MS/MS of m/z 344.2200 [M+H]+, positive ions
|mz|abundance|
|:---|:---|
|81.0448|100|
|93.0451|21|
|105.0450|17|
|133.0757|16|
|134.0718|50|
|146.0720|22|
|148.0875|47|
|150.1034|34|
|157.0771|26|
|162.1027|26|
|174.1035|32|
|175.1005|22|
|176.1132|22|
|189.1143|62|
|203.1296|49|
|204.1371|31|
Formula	C17H25N7O
Fragments	203.1296 C11H15N4+; 189.1143 C10H13N4+; 174.1035 C10H12N3+; 157.0771 C10H9N2+; 150.1034 C8H12N3+; 148.0875 C8H10N3+; 134.0718 C7H8N3+; 81.0448 C4H5N2+
Smiles	Cc1nc(C(=O)NCc2cc[nH]n2)nc(N2CCC(N(C)C)C2)c1C
Instrument	Bruker timsTOF Pro 2
Collision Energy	60 eV
Ccs	186.7
